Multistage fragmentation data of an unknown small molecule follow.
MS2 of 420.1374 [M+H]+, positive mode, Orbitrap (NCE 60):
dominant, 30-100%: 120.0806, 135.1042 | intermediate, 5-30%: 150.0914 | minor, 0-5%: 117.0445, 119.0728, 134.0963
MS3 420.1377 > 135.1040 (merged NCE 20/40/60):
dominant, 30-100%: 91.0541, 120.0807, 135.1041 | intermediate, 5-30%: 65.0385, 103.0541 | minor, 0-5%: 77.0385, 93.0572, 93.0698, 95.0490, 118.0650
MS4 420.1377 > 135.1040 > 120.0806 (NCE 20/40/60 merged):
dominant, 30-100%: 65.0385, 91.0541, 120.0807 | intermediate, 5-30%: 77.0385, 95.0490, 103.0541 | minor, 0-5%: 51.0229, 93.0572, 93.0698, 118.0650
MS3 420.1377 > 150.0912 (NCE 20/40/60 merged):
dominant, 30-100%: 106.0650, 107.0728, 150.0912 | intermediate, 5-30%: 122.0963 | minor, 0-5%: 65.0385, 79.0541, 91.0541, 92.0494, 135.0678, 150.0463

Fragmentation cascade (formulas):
C23H22N3O3S+ -(C14H9N2O3S)-> C9H13N+ -(CH3)-> C8H10N+
Which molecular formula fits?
C23H21N3O3S
Exam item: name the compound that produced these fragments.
N-(2-ETHYLPHENYL)-N-METHYL-2-(3-PHENYL-1,2,4-OXADIAZOL-5-YL)BENZENE-1-SULFONAMIDE
2D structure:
CCc1ccccc1N(C)S(=O)(=O)c1ccccc1-c1nc(-c2ccccc2)no1
